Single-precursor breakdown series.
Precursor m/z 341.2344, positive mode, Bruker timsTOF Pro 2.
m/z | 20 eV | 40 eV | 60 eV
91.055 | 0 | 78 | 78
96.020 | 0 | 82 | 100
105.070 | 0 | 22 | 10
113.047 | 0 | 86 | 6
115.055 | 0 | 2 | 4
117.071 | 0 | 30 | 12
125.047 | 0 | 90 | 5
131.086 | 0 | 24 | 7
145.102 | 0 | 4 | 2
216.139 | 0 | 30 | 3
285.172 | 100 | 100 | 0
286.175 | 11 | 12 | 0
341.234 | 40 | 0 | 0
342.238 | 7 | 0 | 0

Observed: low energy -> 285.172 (C16H21N4O+) base peak; high energy -> 96.020 (C3H2N3O+) base peak.
adduct: [M+H]+
formula: C20H28N4O
smiles: CC1(C)CCN(C(=O)c2ncn(C(C)(C)C)n2)CC1c1ccccc1
name: 1-(1-tert-butyl-1H-1,2,4-triazole-3-carbonyl)-4,4-dimethyl-3-phenylpiperidine
